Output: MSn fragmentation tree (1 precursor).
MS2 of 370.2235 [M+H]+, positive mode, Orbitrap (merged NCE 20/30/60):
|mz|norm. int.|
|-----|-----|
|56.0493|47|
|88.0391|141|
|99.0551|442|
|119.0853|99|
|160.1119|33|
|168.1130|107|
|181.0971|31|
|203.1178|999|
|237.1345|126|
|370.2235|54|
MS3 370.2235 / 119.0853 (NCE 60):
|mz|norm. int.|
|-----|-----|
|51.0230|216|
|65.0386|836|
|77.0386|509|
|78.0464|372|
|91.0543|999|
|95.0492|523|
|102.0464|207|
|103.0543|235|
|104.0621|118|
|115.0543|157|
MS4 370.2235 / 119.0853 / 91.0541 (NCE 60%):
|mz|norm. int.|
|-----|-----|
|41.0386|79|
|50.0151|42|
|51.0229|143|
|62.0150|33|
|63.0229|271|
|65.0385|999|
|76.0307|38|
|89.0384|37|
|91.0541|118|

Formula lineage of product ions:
C20H28N5O2+, minus C11H17N5O2 gives C9H11+, minus C2H4 gives C7H7+
1. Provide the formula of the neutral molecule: C20H27N5O2
2. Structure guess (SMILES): Cc1noc(C2CCCN(C(=O)NCCN3CCc4ccccc4C3)C2)n1
